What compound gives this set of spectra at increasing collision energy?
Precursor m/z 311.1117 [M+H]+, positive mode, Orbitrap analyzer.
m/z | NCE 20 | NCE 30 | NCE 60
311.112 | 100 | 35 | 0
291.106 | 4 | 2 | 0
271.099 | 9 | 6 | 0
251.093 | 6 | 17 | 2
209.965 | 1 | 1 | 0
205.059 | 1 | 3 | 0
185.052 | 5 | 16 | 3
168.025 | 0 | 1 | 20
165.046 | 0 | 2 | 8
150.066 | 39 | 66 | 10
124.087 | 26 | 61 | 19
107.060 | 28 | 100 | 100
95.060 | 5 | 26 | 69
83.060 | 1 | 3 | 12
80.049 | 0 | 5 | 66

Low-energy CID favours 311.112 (C14H14F3N4O+), whereas high-energy CID favours 107.060 (C6H7N2+).
Assigned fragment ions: 251.093 C14H11N4O+; 185.052 C8H7F2N2O+; 168.025 C8H4F2NO+; 150.066 C7H8N3O+; 124.087 C6H10N3+; 107.060 C6H7N2+; 95.060 C5H7N2+; 83.060 C4H7N2+. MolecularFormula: C14H13F3N4O. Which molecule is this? N-[2-(TRIFLUOROMETHYL)PHENYL]-1H,4H,5H,6H,7H-IMIDAZO[4,5-C]PYRIDINE-5-CARBOXAMIDE. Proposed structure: O=C(Nc1ccccc1C(F)(F)F)N1CCc2nc[nH]c2C1.
